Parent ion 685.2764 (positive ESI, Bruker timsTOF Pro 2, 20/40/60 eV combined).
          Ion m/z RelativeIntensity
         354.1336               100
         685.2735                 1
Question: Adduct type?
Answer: [2M+Na]+
Question: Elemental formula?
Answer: C19H17N5O
Question: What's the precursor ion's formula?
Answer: C38H34N10NaO2+
Question: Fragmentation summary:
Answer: 354.1336 C19H17N5NaO+
Question: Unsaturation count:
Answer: 14
